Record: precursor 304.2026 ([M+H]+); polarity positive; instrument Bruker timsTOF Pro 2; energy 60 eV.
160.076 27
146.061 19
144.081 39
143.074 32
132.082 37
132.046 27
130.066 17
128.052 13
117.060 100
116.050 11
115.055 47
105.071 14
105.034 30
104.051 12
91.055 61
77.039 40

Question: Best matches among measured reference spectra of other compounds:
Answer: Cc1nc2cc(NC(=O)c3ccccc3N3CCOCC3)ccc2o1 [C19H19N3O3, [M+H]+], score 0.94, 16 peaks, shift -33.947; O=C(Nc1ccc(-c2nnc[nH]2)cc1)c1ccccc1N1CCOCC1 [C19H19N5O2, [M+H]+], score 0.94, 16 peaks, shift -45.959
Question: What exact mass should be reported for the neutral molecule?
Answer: 303.1947
Question: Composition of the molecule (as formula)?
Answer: C17H25N3O2
Question: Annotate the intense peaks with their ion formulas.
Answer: 117.060 C8H7N+, 115.055 C9H7+, 77.039 C6H5+
Question: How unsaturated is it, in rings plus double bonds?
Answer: 7
Question: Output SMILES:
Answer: CNC1CCCN(C(=O)c2ccccc2N2CCOCC2)C1
